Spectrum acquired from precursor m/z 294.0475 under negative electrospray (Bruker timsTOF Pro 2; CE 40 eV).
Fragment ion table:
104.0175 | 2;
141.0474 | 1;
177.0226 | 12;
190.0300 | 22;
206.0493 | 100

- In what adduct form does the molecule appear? [M-H]-
- Possible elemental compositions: C13H14ClN3OS (+0.6 ppm), C9H15FN3O3PS (-2.7 ppm), C11H10FN5O2S (+2.9 ppm), C9H14ClN3O6 (-7.9 ppm); 49 CHNOPSFCl formulas within 10 ppm
- Suggest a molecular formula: C13H14ClN3OS
- In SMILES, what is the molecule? CSCC(=O)NCc1nc(-c2ccc(Cl)cc2)c[nH]1
- Library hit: N-{[4-(4-chlorophenyl)-1H-imidazol-2-yl]methyl}-2-(methylsulfanyl)acetamide
